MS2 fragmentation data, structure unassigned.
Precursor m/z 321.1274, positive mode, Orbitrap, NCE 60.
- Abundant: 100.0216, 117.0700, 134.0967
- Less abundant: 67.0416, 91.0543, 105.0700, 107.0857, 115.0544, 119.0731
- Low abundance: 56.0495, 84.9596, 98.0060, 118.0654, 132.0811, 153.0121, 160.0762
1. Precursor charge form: [M+H]+
2. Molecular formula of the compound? C16H20N2O3S
3. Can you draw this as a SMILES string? Cc1ccc(C(CNC(=O)Nc2cccs2)OCCO)cc1
